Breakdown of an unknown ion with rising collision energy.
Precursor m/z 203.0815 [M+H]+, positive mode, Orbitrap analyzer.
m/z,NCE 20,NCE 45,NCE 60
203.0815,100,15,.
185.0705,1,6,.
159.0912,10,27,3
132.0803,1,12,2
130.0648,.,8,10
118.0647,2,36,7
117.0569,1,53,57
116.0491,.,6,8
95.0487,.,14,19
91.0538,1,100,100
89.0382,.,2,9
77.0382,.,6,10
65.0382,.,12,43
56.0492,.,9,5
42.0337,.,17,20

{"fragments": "159.0912 C10H11N2+; 95.0487 C6H7O+", "formula": "C11H10N2O2", "smiles": "Cc1ccnn1-c1ccc(C(=O)O)cc1"}
